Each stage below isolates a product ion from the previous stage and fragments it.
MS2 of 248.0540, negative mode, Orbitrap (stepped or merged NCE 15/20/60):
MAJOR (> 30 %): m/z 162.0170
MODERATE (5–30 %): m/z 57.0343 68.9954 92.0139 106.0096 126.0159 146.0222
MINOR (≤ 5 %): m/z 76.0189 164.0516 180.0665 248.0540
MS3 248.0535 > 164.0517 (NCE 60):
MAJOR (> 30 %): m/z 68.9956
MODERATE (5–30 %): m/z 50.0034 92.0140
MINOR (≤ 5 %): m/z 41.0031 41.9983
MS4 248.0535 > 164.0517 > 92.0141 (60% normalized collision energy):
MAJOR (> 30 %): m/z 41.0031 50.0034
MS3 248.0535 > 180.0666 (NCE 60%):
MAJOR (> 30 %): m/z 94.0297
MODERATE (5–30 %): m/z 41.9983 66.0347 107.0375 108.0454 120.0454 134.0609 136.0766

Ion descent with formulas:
C10H9F3NO3- -(CH2F2O2)-> C9H7FNO- -(C4H5F)-> C5H2NO-
adduct	[M-H]-
formula	C10H10F3NO3
smiles	CC(C)Oc1nc(C(F)(F)F)ccc1C(=O)O
